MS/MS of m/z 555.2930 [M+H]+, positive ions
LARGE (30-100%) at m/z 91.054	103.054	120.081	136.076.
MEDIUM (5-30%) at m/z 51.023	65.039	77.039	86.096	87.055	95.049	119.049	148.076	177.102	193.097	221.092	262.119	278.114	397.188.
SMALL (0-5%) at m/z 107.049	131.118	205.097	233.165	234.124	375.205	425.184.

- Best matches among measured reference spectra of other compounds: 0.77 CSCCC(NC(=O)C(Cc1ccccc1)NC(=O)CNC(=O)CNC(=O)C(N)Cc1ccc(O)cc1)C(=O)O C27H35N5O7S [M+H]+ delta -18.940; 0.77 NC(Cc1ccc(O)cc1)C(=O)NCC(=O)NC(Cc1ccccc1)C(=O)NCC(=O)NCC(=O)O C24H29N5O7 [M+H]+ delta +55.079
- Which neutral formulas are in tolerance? C17H43FN8O9S (-0.1 ppm), C28H38N6O6 (+0.8 ppm), C31H42F4O2S (+2.8 ppm), C22H46ClF3N4O4S (-4.2 ppm), C36H39FO4 (+4.5 ppm); 157 CHNOPSFCl formulas within 5 ppm
- What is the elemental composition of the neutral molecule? C28H38N6O6
- Determine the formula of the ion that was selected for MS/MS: C28H39N6O6+
- Peak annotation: 278.114 C13H16N3O4+; 136.076 C8H10NO+; 120.081 C8H10N+; 103.054 C8H7+; 91.054 C7H7+
- Which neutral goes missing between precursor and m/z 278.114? C15H23N3O2
- Write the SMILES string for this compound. CC(C)CC(NC(=O)C(Cc1ccccc1)NC(=O)CNC(=O)CNC(=O)C(N)Cc1ccc(O)cc1)C(N)=O
- Best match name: Leu-Enkephalin amide
- MS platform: Orbitrap ID-X, MSn scans merged into one pseudo-MS2
- CE: stepped or merged NCE 20/30/40/60
